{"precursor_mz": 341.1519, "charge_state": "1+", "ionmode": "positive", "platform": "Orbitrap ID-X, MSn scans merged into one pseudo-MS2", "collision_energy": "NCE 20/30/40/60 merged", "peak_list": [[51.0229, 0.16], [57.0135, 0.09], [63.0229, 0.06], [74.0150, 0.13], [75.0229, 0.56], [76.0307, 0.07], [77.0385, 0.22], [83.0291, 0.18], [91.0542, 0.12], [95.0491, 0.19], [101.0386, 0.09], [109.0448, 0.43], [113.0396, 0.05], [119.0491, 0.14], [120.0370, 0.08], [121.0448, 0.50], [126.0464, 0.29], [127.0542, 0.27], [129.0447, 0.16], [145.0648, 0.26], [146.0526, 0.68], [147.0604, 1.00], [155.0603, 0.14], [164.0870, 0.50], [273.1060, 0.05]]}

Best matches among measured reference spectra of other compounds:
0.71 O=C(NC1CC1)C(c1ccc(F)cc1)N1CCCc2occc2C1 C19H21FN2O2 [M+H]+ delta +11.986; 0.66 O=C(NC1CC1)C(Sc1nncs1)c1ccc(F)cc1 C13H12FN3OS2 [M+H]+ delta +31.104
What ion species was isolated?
[M+H]+
Formula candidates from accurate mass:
C17H17FN6O (-0.5 ppm), C11H25ClN6O2S (-0.6 ppm), C15H26ClFO5 (-1.9 ppm), C19H21ClN4 (-2.5 ppm), C16H24N2O4S (-3.1 ppm); 30 CHNOPSFCl formulas within 5 ppm
Elemental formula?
C17H17FN6O
Major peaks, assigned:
164.0870 C10H11FN+, 121.0448 C8H6F+, 75.0229 C6H3+
Key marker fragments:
109.0448 = fluorobenzyl; 91.0542 = benzyl/tropylium; 77.0385 = phenyl
Suggested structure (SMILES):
Cn1cc(-c2cn(C(C(=O)NC3CC3)c3ccc(F)cc3)nn2)cn1
